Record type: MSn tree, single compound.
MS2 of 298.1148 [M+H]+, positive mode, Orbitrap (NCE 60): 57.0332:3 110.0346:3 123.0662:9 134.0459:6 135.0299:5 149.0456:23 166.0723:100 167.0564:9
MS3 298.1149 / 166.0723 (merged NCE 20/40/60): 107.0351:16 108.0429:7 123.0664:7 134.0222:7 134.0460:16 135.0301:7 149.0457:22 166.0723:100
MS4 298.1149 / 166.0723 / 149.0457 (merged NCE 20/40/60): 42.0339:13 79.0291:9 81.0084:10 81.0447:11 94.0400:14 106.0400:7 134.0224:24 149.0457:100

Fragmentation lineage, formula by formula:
C11H16N5O5+, minus C5H8O4 gives C6H8N5O+, minus H3N gives C6H5N4O+
Formula: C11H15N5O5
Class: Nucleosides, nucleotides, and analogues > Purine nucleosides
Smiles: COc1nc(N)c2ncn(C3OC(CO)C(O)C3O)c2n1
Name: Spongosine
Reported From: Vibrio harveyi
